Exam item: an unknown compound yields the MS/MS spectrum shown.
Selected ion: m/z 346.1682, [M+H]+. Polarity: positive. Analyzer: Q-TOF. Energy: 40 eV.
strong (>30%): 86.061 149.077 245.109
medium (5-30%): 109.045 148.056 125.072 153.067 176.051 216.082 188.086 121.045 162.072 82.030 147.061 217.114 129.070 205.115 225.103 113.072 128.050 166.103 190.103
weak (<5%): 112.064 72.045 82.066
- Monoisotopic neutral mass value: 345.1601
- Precursor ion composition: C17H21FN5O2+
- Fragmentation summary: 176.051 C10H7FNO+; 162.072 C10H9FN+; 149.077 C10H10F+; 148.056 C9H7FN+; 147.061 C10H8F+; 121.045 C8H6F+; 109.045 C7H6F+; 86.061 C4H8NO+
- Ion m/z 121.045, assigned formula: C8H6F+
- From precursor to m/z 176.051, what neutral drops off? C7H14N4O
- Which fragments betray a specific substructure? 109.045 = fluorobenzyl
- What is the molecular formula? C17H20FN5O2
- RDBE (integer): 10
- Substructure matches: amide; benzene ring; pyrrolidine; aryl fluoride
- Assigned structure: CN(C)C(=O)Cn1cc(C(=O)N2CCCC2c2cccc(F)c2)nn1
